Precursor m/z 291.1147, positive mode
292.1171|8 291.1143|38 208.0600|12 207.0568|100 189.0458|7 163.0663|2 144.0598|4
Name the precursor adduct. [M+H]+. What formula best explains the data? C15H15FN2O3. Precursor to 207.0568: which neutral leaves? C5H8O. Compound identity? oxan-4-yl 3-(2-fluorophenyl)-1H-pyrazole-4-carboxylate. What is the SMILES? O=C(OC1CCOCC1)c1c[nH]nc1-c1ccccc1F. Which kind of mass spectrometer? Bruker timsTOF Pro 2. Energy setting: 20 eV. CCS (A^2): 170.9.
